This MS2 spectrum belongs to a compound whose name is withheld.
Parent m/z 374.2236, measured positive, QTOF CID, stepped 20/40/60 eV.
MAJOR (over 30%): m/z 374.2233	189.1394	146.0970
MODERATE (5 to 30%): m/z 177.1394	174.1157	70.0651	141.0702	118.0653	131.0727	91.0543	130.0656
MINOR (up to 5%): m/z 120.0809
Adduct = [M+H]+
Formula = C24H27N3O
Smiles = CN1CCN(c2ccccc2CNC(=O)Cc2cccc3ccccc23)CC1
